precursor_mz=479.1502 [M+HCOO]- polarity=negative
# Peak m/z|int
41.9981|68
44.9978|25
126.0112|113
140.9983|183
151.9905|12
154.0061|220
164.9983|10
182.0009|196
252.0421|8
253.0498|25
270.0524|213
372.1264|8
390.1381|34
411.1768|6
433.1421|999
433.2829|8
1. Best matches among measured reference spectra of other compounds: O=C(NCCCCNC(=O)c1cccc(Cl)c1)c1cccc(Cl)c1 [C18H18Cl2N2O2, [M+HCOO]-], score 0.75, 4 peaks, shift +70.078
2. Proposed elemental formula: C21H24ClFN4O3
3. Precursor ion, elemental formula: C22H25ClFN4O5-
4. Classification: Benzenoids > Benzene and substituted derivatives > N-phenylureas
5. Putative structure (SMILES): CC1CN(Cc2ccc(F)cc2)CCN1C(=O)COc1ccc(Cl)cc1NC(N)=O
6. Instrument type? Orbitrap ID-X
7. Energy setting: stepped or merged NCE 15/20/60
